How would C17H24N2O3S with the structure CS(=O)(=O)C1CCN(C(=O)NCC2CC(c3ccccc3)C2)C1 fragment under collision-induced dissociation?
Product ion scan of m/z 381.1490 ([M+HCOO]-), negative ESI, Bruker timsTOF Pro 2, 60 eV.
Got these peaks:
63.960 <16%>
78.985 <100%>
201.065 <9%>
